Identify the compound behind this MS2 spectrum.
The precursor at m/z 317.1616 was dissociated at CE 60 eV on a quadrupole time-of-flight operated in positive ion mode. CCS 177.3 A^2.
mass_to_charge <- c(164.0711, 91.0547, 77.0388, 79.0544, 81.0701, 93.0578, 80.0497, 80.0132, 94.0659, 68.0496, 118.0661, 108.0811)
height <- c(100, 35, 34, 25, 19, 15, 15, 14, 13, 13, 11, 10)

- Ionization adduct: [M+H]+
- If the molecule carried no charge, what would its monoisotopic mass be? 316.1535
- Precursor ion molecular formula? C16H21N4O3+
- Peak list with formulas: 164.0711 C9H10NO2+, 94.0659 C6H8N+, 93.0578 C6H7N+, 80.0497 C5H6N+, 80.0132 C4H2NO+
- Propose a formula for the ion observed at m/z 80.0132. C4H2NO+
- Neutral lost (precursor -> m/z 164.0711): C7H11N3O
- Formula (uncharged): C16H20N4O3
- IHD? 9
- Which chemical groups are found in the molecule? amide
- Deduced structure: Cc1nc(C2(NC(=O)c3noc4c3CCCCC4)CCC2)no1
